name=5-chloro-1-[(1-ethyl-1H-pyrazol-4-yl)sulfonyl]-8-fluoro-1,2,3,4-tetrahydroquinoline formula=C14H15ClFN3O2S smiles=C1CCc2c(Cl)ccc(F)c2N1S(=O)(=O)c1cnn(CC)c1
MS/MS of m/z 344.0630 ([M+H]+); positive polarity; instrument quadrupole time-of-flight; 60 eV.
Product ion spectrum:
#Mass,Abundance,ion
67.0297,21,
68.0375,134,C3H4N2+
69.0455,52,C3H5N2+
81.0452,304,C4H5N2+
95.0611,82,
96.0691,958,C5H8N2+
130.0663,44,
135.0490,193,
148.0570,437,C9H7FN+
149.0643,445,
156.0150,31,
164.0281,25,
170.0178,83,
184.0334,1000,
CCS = 177.6
